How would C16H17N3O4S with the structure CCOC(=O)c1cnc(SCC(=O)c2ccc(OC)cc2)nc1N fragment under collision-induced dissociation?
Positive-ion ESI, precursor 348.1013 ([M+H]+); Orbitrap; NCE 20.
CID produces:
mz,intensity
348.101,100
135.044,77
240.044,18
212.013,8
212.049,4
320.070,4
